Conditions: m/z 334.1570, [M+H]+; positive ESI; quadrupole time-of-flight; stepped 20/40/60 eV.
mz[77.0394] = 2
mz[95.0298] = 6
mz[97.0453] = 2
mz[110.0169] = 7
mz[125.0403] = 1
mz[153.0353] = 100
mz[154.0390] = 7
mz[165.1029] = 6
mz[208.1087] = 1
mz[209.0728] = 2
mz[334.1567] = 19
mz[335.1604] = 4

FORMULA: C17H20FN3O3
PRECURSOR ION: C17H21FN3O3+
SMILES: COc1ccc(C(=O)NC2CCC(Cc3nnc(C)o3)C2)c(F)c1
